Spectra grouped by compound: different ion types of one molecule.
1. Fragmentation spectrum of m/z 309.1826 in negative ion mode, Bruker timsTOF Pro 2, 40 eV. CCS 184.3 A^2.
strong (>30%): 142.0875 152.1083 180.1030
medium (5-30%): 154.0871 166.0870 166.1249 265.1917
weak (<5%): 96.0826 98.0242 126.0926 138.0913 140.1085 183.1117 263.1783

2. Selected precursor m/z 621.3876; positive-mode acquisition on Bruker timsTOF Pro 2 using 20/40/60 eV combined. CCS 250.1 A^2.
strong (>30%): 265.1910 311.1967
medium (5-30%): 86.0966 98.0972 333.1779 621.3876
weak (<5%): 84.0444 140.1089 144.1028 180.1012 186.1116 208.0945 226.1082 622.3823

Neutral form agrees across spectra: 310.1899 from 309.1826 as [M-H]-, 310.1902 from 621.3876 as [2M+H]+.
What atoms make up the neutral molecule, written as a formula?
C16H26N2O4
Product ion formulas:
from the [M-H]- precursor, 180.1030 C10H14NO2-, 166.1249 C10H16NO-, 154.0871 C8H12NO2-, 152.1083 C9H14NO-, 142.0875 C7H12NO2-
Q: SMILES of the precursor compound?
CC(C)CN1CC(C(=O)NC2(C(=O)O)CCCCC2)CC1=O
